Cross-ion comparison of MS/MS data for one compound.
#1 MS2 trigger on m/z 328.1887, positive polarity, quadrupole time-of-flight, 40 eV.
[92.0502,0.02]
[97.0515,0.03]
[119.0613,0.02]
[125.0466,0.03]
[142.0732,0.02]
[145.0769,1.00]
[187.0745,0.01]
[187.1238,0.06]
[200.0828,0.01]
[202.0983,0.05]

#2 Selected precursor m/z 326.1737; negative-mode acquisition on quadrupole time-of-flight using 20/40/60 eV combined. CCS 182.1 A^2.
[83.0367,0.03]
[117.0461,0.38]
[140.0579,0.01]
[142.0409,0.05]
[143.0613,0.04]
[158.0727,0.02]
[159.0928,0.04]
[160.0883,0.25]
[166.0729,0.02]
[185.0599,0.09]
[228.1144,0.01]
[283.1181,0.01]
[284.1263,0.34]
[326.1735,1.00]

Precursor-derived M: 327.1814 from 328.1887 as [M+H]+, 327.1810 from 326.1737 as [M-H]-.
Formula: C16H21N7O
Assign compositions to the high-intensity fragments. from the [M+H]+ precursor, 202.0983 C11H12N3O+, 187.1238 C12H15N2+, 145.0769 C9H9N2+
Deduced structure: CC(NC(=O)Cn1cnc(N)n1)c1nc2ccccc2n1C(C)C
